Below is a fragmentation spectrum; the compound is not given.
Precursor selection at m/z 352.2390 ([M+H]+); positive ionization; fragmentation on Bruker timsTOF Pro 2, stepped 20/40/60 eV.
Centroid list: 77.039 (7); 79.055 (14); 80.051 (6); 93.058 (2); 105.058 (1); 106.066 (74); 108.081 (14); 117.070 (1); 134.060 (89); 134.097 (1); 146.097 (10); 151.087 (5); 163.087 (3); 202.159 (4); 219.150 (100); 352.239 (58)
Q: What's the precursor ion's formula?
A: C22H30N3O+
Q: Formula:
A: C22H29N3O
Q: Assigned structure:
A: CC(C)C(CNC(=O)c1cc[nH]c1C1CC1)N1CCc2ccccc2C1
